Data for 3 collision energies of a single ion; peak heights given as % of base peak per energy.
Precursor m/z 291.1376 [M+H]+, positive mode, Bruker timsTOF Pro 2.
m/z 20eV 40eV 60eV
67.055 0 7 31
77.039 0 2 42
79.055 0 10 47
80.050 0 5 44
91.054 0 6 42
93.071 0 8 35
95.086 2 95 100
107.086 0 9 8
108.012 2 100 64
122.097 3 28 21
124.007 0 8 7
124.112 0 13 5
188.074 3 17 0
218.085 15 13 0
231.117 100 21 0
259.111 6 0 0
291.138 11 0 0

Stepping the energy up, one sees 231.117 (C10H19N2O2S+) lose its lead to 95.086 (C7H11+).
fragments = 231.117 C10H19N2O2S+; 218.085 C9H16NO3S+; 188.074 C8H14NO2S+; 124.112 C8H14N+; 122.097 C8H12N+; 108.012 C2H6NO2S+; 95.086 C7H11+; 93.071 C7H9+
formula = C12H22N2O4S
smiles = COC(=O)C12CCCCC1CN(S(=O)(=O)N(C)C)C2
